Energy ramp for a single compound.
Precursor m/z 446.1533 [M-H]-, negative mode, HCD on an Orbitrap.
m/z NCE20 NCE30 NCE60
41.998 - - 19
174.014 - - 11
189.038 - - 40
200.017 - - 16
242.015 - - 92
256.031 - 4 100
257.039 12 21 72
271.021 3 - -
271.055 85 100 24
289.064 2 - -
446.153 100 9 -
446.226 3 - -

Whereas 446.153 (C25H24N3O3S-) is the most intense fragment under gentle conditions, 256.031 (C13H8N2O2S-) prevails under harsh ones.
{"fragments": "271.055 C14H11N2O2S-, 257.039 C13H9N2O2S-, 256.031 C13H8N2O2S-, 242.015 C12H6N2O2S-, 41.998 CNO-", "formula": "C25H25N3O3S", "smiles": "c1(=O)c2c(-c3ccc(OC)cc3)csc2ncn1CC(=O)Nc1c(CC)cccc1CC", "name": "N-(2,6-diethylphenyl)-2-(5-(4-methoxyphenyl)-4-oxothieno[2,3-d]pyrimidin-3(4H)-yl)acetamide"}
